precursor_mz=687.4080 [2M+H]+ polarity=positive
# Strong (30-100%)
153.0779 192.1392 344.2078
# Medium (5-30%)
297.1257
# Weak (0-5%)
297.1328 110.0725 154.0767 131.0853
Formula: C18H25N5O2
Smiles: CCn1cnnc1CNC(=O)N1CCOC(CCc2ccccc2)C1
Instrument: Bruker timsTOF Pro 2
Collision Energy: 40 eV
Ccs: 253.4
